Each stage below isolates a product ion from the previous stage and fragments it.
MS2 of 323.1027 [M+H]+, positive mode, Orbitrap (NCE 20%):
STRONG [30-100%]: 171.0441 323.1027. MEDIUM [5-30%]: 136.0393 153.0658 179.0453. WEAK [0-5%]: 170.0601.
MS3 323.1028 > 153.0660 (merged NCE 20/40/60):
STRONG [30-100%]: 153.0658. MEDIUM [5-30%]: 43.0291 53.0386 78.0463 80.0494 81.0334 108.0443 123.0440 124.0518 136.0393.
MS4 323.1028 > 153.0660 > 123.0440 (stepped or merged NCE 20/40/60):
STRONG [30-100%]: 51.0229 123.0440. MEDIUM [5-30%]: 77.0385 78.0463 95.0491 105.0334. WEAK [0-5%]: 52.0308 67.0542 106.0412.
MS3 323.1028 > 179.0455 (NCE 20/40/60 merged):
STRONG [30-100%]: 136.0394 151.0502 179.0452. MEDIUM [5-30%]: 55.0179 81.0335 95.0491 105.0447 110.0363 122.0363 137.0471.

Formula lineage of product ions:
C18H15N2O4+ -(C11H6O2)-> C7H9N2O2+ -(H2N2)-> C7H7O2+
C18H15N2O4+ -(C10H8O)-> C8H7N2O3+
- Proposed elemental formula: C18H14N2O4
- What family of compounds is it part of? Naphthalenes / Naphthalenecarboxylic acids and derivatives
- Suggested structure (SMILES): O=C(NN=Cc1ccc(O)c(O)c1)c1cc2ccccc2cc1O
- Exam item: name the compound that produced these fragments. Dynasore
